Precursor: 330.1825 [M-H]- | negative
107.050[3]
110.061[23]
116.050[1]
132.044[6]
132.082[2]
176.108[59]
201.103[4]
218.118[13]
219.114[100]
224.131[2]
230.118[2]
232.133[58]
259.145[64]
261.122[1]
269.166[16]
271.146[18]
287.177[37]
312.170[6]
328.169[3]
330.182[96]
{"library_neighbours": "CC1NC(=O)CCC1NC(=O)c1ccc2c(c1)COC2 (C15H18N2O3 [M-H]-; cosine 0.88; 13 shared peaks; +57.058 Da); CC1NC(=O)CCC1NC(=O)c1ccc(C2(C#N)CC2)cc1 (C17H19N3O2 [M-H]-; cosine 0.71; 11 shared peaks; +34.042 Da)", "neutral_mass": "331.1896", "candidate_formulas": "C18H25N3O3 (+0.6 ppm), C13H28F3N3OS (-2.2 ppm), C15H29ClF3NO (+2.4 ppm), C13H25F4N3O2 (+4.5 ppm), C14H21N9O (+8.7 ppm); 23 CHNOPSFCl formulas within 10 ppm", "formula": "C18H25N3O3", "groups": "amide; lactam; aniline nitrogen; benzene ring; morpholine", "smiles": "Cc1cc(C(=O)NC2CCC(=O)NC2C)ccc1N1CCOCC1", "instrument": "Bruker timsTOF Pro 2", "collision_energy": "40 eV", "ccs": "192.1"}
